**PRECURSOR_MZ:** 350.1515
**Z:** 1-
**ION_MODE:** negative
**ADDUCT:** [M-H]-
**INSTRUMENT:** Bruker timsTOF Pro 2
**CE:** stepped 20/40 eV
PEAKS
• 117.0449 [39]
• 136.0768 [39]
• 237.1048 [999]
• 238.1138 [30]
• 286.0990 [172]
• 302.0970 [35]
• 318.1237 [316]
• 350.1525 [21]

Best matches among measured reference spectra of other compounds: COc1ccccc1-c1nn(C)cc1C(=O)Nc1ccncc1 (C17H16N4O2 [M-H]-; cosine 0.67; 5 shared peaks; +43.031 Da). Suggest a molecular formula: C20H21N3O3. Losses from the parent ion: CH4O (methanol) to 318.1237. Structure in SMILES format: COCc1cccc(NC(=O)c2cn(C)nc2-c2ccccc2OC)c1.
